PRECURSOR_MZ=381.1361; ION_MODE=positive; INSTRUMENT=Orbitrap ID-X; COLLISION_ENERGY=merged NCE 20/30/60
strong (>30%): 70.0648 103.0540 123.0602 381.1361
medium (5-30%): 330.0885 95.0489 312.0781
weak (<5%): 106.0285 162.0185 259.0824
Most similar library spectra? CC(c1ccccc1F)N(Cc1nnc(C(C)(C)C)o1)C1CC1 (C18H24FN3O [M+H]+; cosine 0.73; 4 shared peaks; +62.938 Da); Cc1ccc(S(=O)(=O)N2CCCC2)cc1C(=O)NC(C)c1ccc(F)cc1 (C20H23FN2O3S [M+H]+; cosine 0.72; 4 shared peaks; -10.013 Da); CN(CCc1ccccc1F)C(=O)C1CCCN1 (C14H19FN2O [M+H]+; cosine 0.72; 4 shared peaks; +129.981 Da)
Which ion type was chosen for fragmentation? [M+H]+
Formula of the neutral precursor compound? C20H17FN4O3
Peak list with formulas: 330.0885 C19H12N3O3+; 312.0781 C16H11FN3O3+; 123.0602 C8H8F+; 103.0540 C8H7+; 70.0648 C4H8N+
The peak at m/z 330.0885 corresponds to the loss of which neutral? CH6FN
What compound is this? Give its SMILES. O=C1c2cc3nnn(CCc4cccc(F)c4)c(=O)c3cc2OCN1C1CC1
Structure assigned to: Tulrampator
